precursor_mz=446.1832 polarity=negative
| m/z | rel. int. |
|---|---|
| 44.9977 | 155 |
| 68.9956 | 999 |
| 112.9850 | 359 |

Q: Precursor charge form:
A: [M+HCOO]-
Q: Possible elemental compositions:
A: C23H23N5O2 (-0.4 ppm), C15H27N7O4S (+1.2 ppm), C13H32N5O5PS (-2.9 ppm), C12H25F2N7O6 (+3.9 ppm), C12H26ClF2N9O2 (-4.0 ppm); 41 CHNOPSFCl formulas within 5 ppm
Q: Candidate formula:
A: C23H23N5O2
Q: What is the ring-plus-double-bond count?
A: 15
Q: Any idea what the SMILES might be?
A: Cn1c(=O)c2ccc(C(=O)N3CCC(c4ccc5cccnc5n4)CC3)cc2n1C
Q: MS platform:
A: Orbitrap ID-X, MSn scans merged into one pseudo-MS2
Q: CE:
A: NCE 15/20/40/60 merged
